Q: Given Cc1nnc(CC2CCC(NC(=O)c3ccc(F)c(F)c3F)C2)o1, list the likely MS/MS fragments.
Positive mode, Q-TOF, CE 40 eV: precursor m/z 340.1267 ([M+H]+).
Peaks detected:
[159.0062,100] [C7H2F3O+]
[165.1030,42]
[99.0556,39] [C4H7N2O+]
[176.0323,9] [C7H5F3NO+]
[131.0107,4] [C6H2F3+]
